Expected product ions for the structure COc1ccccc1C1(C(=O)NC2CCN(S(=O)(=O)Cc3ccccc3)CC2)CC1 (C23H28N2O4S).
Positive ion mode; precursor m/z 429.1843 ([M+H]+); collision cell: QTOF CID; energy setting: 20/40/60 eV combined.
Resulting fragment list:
    91.055, 100 <C7H7+>
    147.081, 91 <C10H11O+>
    429.185, 53 <C23H29N2O4S+>
    175.076, 44 <C11H11O2+>
    365.224, 22
    119.086, 10 <C9H11+>
    132.058, 6 <C9H8O+>
    112.023, 5 <C5H6NS+>
    117.071, 5 <C9H9+>
    107.050, 5 <C7H7O+>
    237.128, 4
    115.055, 4 <C9H7+>
    129.071, 2 <C10H9+>
    82.066, 2 <C5H8N+>
